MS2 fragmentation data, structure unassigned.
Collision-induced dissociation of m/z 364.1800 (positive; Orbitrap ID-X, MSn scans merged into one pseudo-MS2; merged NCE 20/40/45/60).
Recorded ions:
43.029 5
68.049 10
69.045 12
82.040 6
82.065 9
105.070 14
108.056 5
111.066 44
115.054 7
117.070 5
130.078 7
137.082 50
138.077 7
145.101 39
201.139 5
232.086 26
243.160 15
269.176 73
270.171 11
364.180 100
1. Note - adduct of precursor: [M+H]+
2. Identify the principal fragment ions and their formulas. 270.171 C15H20N5+, 269.176 C16H21N4+, 243.160 C14H19N4+, 232.086 C7H14N5O2S+, 145.101 C11H13+, 137.082 C6H9N4+, 111.066 C4H7N4+, 105.070 C8H9+
3. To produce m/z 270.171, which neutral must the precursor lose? C2H6O2S
4. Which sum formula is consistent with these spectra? C17H25N5O2S
5. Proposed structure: Cc1ccc(C2CCN(c3nnc(C(C)NS(C)(=O)=O)n3C)C2)cc1
6. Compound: N-(1-{4-methyl-5-[3-(4-methylphenyl)pyrrolidin-1-yl]-4H-1,2,4-triazol-3-yl}ethyl)methanesulfonamide
